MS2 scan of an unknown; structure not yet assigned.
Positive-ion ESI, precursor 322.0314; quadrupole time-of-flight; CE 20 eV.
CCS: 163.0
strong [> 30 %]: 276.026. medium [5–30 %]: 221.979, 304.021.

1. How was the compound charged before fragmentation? [M+H]+
2. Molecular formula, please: C12H13ClFNO4S
3. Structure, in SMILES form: O=C(O)C1CCCN(S(=O)(=O)c2cc(F)cc(Cl)c2)C1
